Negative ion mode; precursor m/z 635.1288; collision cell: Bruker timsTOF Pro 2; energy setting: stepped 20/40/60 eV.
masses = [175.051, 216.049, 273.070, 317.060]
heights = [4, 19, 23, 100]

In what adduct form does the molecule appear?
[2M-H]-
Identify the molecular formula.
C15H14N2O4S
Assign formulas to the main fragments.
317.060 C15H13N2O4S-, 273.070 C14H13N2O2S-, 216.049 C12H10NOS-, 175.051 C9H7N2O2-
Structure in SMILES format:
Cc1csc(C(=O)Nc2ccc(C(=O)NCC(=O)O)cc2)c1
